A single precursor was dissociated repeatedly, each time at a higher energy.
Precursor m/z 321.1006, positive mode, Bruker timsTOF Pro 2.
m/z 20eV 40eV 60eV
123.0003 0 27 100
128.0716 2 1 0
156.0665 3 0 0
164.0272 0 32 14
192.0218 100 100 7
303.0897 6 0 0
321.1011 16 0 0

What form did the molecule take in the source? [M+H]+
Fragment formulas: 192.0218 C10H7ClNO+, 164.0272 C9H7ClN+
Elemental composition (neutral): C16H17ClN2O3
Tentative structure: Cn1c(C(=O)N2CCCC(C(=O)O)C2)c(Cl)c2ccccc21
